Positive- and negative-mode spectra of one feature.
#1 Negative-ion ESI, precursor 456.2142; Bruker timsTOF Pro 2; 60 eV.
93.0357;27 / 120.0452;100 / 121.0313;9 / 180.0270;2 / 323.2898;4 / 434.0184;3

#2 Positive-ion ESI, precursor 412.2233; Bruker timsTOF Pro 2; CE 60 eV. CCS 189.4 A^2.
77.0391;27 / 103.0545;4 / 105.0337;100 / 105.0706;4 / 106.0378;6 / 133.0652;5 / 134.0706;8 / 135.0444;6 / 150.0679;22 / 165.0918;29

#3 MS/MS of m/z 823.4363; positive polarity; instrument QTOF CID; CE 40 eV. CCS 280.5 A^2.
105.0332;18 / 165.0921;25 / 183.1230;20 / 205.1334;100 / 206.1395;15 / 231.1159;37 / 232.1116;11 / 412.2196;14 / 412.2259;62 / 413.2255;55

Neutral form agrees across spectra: 411.2160 from 456.2142 as [M+HCOO]-; 411.2160 from 412.2233 as [M+H]+; 411.2145 from 823.4363 as [2M+H]+.
What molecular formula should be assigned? C23H29N3O4. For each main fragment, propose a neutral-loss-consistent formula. from the [M+H]+ precursor, 165.0918 C10H13O2+, 150.0679 C7H8N3O+, 134.0706 C7H8N3+, 105.0337 C7H5O+, 77.0391 C6H5+. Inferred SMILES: COc1ccc(CCNC(=O)NC2CCN(C(=O)c3ccccc3)CC2)cc1OC.
